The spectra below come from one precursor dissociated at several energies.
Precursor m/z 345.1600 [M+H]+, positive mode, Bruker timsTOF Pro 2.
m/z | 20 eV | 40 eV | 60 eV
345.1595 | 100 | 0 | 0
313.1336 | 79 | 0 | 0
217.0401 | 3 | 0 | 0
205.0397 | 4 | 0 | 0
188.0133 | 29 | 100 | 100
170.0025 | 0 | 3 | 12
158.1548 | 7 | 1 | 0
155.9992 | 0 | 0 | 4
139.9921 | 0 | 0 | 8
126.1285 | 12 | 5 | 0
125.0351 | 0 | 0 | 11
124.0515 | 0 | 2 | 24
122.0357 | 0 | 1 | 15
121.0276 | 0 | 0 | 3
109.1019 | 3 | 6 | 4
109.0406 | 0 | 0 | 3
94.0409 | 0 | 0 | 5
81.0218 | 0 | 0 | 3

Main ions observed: 313.1336 C13H21N4O3S+; 170.0025 C5H4N3O2S+; 126.1285 C8H16N+; 124.0515 C5H6N3O+; 122.0357 C5H4N3O+. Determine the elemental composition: C14H24N4O4S. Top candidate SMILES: COCC1(CNC(=O)c2cnn(C)c2S(N)(=O)=O)CCCCC1.
